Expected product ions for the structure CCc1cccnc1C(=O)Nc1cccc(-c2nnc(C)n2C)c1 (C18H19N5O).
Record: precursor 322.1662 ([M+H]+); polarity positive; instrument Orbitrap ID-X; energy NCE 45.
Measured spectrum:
79.0539 32 C6H7+
106.0648 999 C7H8N+
108.0805 24 C7H10N+
124.0754 118
152.0704 43
172.0869 22 C10H10N3+
189.1134 27 C10H13N4+
215.0930 386 C11H11N4O+
322.1676 20 C18H20N5O+
